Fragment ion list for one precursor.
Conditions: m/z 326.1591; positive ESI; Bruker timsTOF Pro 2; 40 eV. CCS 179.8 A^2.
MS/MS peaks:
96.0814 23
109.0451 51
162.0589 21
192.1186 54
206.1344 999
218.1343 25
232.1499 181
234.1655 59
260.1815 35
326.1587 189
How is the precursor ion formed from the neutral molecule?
[M+H]+
List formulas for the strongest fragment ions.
260.1815 C17H23FN+; 234.1655 C15H21FN+; 232.1499 C15H19FN+; 206.1344 C13H17FN+; 192.1186 C12H15FN+; 109.0451 C7H6F+
Fragment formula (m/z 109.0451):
C7H6F+
Fragment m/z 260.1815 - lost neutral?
H2O2S
Notable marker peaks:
109.0451 = fluorobenzyl
Molecular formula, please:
C17H24FNO2S
What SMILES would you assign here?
O=S1(=O)CCCC1CN1CCC(Cc2ccc(F)cc2)CC1
